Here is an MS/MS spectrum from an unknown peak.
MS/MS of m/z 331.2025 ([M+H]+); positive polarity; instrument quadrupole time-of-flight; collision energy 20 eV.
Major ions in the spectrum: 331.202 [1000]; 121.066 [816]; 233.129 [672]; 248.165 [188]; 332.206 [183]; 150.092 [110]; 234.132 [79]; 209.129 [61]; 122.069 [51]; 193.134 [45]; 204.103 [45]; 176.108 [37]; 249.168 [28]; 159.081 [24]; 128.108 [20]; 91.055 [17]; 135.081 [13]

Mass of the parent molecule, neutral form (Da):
330.1943
Precursor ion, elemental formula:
C19H27N2O3+
Which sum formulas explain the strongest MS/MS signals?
248.165 C15H22NO2+, 233.129 C13H17N2O2+, 209.129 C11H17N2O2+, 204.103 C12H14NO2+, 193.134 C11H17N2O+, 176.108 C11H14NO+, 150.092 C9H12NO+, 121.066 C8H9O+
What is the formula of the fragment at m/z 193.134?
C11H17N2O+
Anyone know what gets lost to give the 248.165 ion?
C4H5NO
What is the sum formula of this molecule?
C19H26N2O3
Count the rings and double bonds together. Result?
8
Does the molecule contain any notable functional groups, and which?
amide; alcohol; methoxy; tertiary amine; benzene ring; alkyne
Candidate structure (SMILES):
C#CCNC(=O)CN(Cc1cccc(OC)c1)C1CCC(O)CC1
